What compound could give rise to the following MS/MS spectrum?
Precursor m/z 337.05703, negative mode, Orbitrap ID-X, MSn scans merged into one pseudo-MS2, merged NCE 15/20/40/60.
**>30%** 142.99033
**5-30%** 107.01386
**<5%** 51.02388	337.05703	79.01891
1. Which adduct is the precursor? [M-H]-
2. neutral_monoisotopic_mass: 338.0645
3. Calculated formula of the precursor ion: C13H13ClF3N2O3-
4. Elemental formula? C13H14ClF3N2O3
5. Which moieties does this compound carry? urea; benzene ring; trifluoromethyl; aryl chloride
6. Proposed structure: CCC(C)NC(=O)NC1(C(F)(F)F)Oc2ccc(Cl)cc2O1
7. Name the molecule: N-(sec-butyl)-N'-[5-chloro-2-(trifluoromethyl)-1,3-benzodioxol-2-yl]urea
